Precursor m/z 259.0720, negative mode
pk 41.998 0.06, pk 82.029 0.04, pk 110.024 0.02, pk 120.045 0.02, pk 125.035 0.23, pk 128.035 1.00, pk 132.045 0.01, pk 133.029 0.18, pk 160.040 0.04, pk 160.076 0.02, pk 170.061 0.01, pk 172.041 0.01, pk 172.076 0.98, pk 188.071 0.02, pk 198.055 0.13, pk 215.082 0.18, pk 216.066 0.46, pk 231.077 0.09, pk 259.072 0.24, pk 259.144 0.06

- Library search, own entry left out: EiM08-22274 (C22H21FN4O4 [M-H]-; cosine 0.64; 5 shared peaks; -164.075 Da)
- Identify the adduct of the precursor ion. [M-H]-
- Give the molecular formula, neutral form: C13H12N2O4
- Write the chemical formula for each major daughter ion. 231.077 C12H11N2O3-, 216.066 C12H10NO3-, 215.082 C12H11N2O2-, 198.055 C12H8NO2-, 172.076 C11H10NO-, 133.029 C8H5O2-, 128.035 C5H6NO3-, 125.035 C5H5N2O2-
- Do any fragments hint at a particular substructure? 41.998 = cyanate
- Functional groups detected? lactam, imide, alcohol, benzene ring
- Structure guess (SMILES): O=C1CCC(N2C(=O)c3ccccc3C2O)C(=O)N1
- MS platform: Orbitrap ID-X
- Which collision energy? 20% (normalized)
